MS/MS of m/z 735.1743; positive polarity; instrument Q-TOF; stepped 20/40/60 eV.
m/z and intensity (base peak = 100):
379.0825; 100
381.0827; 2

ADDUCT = [2M+Na]+
FORMULA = C19H17ClN2O3
